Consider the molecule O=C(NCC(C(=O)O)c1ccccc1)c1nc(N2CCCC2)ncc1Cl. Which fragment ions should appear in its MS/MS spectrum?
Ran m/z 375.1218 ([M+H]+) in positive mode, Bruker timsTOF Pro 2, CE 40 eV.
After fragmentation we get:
**Intense, >30%** 103.055, 182.049
**Moderate, 5-30%** 140.002, 210.044, 239.070
**Faint, <5%** 77.039, 107.050, 128.002, 131.050, 148.088, 311.106
CCS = 190.8
